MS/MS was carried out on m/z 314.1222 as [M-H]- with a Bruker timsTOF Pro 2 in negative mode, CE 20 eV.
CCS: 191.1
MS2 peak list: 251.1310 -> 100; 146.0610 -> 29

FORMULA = C18H21NO2S
GROUPS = amide; benzene ring
NAME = N-[3-(methanesulfinylmethyl)-2-methylphenyl]-2-(3-methylphenyl)acetamide
SMILES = Cc1cccc(CC(=O)Nc2cccc(CS(C)=O)c2C)c1
